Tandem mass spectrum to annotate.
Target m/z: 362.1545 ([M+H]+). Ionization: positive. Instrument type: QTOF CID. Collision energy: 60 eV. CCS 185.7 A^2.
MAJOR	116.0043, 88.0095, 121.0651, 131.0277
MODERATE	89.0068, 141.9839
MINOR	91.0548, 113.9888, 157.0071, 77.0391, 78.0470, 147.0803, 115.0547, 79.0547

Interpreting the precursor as [M+H]+ gives M = 362.1545 - 1.0073, i.e. 361.1472 Da.
Only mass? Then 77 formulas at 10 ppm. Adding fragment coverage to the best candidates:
C15H24FN3O4S +0.2 ppm, 96%
C11H23N9OS2 +1.5 ppm, 92%
C18H23N3O3S +3.4 ppm, 96%
Parsimony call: C18H23N3O3S (+3.4 ppm, RDBE 9) beats C15H24FN3O4S, which covers the fragments equally but needs more heteroatom kinds.
Diagnostic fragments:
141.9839 C4H2N2O2S+, loss of C14H22NO
131.0277 C4H7N2OS+, loss of C14H17NO2
121.0651 C8H9O+, loss of C10H15N3O2S
116.0043 C3H4N2OS+, loss of C15H20NO2
88.0095 C2H4N2S+, loss of C16H20NO3
Final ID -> COc1ccc(C2CCCCCN2C(=O)Nc2ncc(OC)s2)cc1 | C18H23N3O3S
